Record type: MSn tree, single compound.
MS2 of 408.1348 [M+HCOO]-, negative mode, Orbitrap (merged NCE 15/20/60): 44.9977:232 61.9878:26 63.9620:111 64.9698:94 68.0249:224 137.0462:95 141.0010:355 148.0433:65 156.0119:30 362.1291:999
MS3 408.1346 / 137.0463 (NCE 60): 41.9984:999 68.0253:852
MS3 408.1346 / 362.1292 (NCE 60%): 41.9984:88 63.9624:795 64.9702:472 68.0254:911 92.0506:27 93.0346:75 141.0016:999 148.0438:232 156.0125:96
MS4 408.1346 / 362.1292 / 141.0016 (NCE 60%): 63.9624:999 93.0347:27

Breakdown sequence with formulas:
C17H22N5O5S-, minus C12H17NO4S gives C5H5N4O-
C17H22N5O5S-, minus CH2O2 gives C16H20N5O3S-, minus C10H15N5O gives C6H5O2S-
Q: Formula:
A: C16H21N5O3S
Q: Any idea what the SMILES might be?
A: O=C(NCCn1cncn1)c1ccccc1S(=O)(=O)N1CCCCC1
